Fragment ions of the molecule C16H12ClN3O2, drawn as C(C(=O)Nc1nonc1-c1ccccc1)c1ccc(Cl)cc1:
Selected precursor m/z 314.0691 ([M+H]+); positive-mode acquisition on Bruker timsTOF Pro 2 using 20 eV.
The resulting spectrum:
**+++ (> 30 %)** 120.045 125.016
**++ (5–30 %)** 77.039 119.061 133.053 162.067 195.033 284.071 314.069
